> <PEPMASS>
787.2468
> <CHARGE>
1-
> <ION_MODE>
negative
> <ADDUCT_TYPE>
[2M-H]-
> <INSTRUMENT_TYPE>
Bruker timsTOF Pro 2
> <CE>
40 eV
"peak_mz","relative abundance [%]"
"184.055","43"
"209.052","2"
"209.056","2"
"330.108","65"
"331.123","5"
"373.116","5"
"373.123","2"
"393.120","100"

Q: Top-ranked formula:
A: C18H20F2N4O2S
Q: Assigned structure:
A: O=C(Nc1nnc(C2CCOCC2)s1)NC1(c2ccc(F)cc2F)CCC1
Q: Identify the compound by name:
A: 3-[1-(2,4-difluorophenyl)cyclobutyl]-1-[5-(oxan-4-yl)-1,3,4-thiadiazol-2-yl]urea
